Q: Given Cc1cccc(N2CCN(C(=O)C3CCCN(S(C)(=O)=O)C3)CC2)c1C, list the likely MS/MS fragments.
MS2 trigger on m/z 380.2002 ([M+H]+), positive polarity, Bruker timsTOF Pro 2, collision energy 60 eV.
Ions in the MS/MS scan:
84.081[100] = C5H10N+
148.113[39] = C10H14N+
133.089[25] = C9H11N+
162.059[22] = C6H12NO2S+
191.155[14] = C12H19N2+
108.012[11] = C2H6NO2S+
83.073[8] = C5H9N+
132.081[7] = C9H10N+
Collision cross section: 186.9
